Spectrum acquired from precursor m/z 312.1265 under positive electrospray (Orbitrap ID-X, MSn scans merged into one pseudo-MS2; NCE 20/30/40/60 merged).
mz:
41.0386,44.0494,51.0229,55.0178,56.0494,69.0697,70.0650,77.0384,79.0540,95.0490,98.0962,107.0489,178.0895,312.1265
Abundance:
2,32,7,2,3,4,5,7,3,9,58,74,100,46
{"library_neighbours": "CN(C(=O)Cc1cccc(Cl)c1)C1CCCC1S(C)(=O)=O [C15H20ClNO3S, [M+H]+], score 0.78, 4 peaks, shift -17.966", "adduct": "[M+H]+", "candidate_formulas": "C15H21NO4S (+0.3 ppm), C18H18ClN3 (+1.0 ppm), C12H22FNO5S (-3.4 ppm), C16H17N5S (-4.0 ppm); 19 CHNOPSFCl formulas within 5 ppm", "formula": "C15H21NO4S", "diagnostic_ions": "107.0489 = hydroxybenzyl, 77.0384 = phenyl", "groups": "amide, sulfone, phenol, benzene ring", "smiles": "CS(=O)(=O)C1CCCN(C(=O)Cc2ccc(O)cc2)CC1"}
